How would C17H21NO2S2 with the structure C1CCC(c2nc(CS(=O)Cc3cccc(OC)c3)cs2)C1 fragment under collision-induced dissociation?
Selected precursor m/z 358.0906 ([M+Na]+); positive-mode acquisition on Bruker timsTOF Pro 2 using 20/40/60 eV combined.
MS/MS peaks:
+ [<5%]: 189.060
++ [5-30%]: 192.022, 239.022
+++ [>30%]: 237.025, 358.091
